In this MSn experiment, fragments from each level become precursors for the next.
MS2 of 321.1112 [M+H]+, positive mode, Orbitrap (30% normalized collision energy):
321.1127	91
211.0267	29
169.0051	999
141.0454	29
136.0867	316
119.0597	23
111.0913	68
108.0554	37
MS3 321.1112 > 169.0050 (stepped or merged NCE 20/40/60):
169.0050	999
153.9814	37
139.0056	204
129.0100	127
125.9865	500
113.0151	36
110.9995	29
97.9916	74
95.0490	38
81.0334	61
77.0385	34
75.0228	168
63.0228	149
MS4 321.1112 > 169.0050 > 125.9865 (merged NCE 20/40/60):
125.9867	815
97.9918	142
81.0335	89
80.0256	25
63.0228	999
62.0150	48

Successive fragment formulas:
C15H18ClN4O2+ -(C7H12N4)-> C8H6ClO2+ -(C2H3O)-> C6H3ClO+
- Formula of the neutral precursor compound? C15H17ClN4O2
- Give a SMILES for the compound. CCn1ncc(C=NNC(=O)c2cc(Cl)ccc2OC)c1C
